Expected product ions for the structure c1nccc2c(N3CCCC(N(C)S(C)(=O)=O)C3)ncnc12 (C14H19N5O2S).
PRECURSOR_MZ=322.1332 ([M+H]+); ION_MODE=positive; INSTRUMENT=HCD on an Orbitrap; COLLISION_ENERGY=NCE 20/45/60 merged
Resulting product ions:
5–30 %: [159.066, 160.074, 170.071, 171.066, 172.074, 200.106, 213.114]
> 30 %: [322.133]
